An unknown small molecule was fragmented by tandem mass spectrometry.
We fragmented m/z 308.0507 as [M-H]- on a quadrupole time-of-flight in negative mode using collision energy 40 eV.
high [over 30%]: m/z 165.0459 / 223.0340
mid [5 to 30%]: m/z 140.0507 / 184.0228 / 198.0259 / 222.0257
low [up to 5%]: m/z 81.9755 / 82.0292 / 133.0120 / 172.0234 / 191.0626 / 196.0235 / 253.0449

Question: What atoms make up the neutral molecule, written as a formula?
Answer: C16H11N3O2S
Question: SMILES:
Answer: Cc1cc(C(=O)Nc2sc(-c3ccccc3)cc2C#N)on1
